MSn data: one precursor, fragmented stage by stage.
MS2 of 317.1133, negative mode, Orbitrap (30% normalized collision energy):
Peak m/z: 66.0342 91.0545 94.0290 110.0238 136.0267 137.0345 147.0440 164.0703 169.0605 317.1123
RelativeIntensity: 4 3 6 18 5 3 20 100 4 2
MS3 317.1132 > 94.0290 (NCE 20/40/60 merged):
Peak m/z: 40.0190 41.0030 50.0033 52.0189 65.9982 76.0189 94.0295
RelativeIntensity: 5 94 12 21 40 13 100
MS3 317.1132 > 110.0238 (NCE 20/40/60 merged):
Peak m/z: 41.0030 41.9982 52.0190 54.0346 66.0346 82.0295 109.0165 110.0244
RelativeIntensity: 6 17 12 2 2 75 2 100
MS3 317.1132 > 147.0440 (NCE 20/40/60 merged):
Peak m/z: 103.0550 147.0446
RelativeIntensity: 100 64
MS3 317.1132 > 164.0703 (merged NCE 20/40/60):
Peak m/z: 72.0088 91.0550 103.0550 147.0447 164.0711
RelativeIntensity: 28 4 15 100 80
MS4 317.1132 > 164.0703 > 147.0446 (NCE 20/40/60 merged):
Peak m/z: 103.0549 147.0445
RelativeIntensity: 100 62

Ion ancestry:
C16H17N2O5- -(C11H13NO4)-> C5H4NO-
C16H17N2O5- -(C11H13NO3)-> C5H4NO2-
Adduct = [M-H]-
Formula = C16H18N2O5
Smiles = COc1cc(CCC(=O)NC(Cc2ccccc2)C(=O)O)on1
